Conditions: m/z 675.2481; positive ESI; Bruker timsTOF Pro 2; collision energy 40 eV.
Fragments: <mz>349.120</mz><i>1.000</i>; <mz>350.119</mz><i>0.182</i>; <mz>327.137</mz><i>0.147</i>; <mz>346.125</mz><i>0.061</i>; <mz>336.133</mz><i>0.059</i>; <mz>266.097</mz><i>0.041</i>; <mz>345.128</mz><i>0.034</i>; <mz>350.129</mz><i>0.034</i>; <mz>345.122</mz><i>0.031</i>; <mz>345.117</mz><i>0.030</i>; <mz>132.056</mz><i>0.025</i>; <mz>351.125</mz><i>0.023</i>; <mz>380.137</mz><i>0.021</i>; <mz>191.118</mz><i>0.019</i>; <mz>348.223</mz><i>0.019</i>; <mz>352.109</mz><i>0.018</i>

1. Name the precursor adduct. [2M+Na]+
2. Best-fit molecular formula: C15H22N2O4S
3. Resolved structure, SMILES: CC1CC(C)CN(C(=O)c2cc(S(N)(=O)=O)ccc2OC)C1
